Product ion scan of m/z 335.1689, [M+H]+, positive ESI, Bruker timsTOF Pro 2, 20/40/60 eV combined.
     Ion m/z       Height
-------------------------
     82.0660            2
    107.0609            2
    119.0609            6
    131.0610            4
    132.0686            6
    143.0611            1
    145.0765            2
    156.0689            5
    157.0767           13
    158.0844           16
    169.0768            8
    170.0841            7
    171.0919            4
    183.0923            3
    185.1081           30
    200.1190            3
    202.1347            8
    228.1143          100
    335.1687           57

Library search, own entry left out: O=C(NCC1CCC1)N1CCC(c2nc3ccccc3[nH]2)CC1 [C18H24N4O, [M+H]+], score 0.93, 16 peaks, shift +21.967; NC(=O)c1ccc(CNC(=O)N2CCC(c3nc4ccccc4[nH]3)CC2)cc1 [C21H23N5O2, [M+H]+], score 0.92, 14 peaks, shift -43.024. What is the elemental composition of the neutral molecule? C17H20F2N4O. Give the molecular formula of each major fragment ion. 228.1143 C13H14N3O+, 185.1081 C9H14FN2O+, 158.0844 C10H10N2+. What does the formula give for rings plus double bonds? 9. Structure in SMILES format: O=C(NC1CC(F)(F)C1)N1CCC(c2nc3ccccc3[nH]2)CC1.
